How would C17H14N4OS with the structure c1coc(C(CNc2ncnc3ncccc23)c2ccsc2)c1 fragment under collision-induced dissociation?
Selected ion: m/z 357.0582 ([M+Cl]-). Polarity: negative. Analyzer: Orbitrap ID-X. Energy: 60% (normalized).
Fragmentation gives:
135.0266 100
145.0511 94
163.0211 35
